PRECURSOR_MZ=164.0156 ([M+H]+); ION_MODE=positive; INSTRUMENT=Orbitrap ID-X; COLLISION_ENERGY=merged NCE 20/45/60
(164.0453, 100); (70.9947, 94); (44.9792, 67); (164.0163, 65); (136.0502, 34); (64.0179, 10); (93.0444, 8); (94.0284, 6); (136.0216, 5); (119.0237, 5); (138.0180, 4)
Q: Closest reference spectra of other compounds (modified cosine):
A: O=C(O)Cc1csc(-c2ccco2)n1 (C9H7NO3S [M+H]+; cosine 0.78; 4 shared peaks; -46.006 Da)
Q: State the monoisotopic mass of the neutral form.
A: 163.0081
Q: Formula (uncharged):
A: C5H3F2NO3
Q: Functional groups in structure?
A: carboxylic acid
Q: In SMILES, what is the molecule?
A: O=C(O)c1ocnc1C(F)F
